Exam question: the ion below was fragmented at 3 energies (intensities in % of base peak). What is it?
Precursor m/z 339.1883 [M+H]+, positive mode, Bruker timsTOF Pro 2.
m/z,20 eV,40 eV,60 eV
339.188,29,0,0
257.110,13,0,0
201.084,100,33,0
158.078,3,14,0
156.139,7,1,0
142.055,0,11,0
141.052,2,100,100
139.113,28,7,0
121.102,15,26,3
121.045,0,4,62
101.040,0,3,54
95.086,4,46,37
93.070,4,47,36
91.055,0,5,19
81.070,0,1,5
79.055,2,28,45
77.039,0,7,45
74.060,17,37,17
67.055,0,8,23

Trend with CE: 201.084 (C9H11F2N2O+) dominant early, 141.052 (C8H7F2+) dominant late.
Question: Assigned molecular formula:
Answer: C18H24F2N2O2
Question: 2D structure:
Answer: O=C(NCCc1ccc(F)cc1F)NC1CCOC2(CCCC2)C1
